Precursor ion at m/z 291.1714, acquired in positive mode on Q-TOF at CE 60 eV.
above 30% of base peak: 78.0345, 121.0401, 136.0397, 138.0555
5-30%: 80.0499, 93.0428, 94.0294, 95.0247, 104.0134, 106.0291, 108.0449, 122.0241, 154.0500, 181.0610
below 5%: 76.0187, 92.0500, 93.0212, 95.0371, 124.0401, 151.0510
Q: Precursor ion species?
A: [M+H]+
Q: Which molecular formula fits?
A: C16H22N2O3
Q: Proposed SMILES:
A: COC(=O)c1cncc(C(=O)NCC2C(C)(C)C2(C)C)c1
